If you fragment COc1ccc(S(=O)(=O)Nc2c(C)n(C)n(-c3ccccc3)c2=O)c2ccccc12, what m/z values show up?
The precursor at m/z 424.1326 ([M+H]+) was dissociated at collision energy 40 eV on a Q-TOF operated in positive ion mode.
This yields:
big peaks (over 30%): [203.106, 202.098, 84.068, 83.061]
small peaks (up to 5%): [173.061, 157.065, 148.100, 109.040]
